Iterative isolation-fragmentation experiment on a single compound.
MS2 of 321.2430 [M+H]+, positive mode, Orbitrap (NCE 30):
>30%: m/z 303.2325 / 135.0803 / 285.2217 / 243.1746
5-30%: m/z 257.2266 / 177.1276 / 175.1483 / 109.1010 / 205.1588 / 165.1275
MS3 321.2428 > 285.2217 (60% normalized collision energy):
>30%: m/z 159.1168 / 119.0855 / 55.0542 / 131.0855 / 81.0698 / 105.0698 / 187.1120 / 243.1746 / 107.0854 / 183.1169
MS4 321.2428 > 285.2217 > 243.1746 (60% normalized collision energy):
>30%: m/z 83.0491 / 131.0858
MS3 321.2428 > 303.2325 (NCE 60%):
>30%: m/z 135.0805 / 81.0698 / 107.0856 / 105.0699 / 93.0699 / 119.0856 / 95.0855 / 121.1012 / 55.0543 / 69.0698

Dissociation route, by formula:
C20H33O3+ -(H4O2)-> C20H29O+ -(C3H6)-> C17H23O+
C20H33O3+ -(H2O)-> C20H31O2+
What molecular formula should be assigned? C20H32O3. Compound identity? DITERPENE DERIV 329. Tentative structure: O=C1C=C(C)C2(C)CCC(C)C(C)(CCC(C)CC(=O)O)C2C1.
